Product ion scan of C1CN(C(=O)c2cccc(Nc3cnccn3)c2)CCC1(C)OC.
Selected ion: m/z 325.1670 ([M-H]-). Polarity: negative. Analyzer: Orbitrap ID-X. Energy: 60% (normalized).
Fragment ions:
41.9981|17 CNO-
169.0639|14 C10H7N3-
170.0718|29 C10H8N3-
225.0775|38 C12H9N4O-
291.1245|22 C17H15N4O-
293.1402|100 C17H17N4O-
325.1669|15 C18H21N4O2-
